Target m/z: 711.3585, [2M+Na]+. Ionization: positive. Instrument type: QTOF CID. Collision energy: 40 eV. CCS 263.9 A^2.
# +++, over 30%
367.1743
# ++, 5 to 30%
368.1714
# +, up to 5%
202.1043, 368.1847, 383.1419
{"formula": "C18H24N4O3", "fragments": "367.1743 C18H24N4NaO3+"}
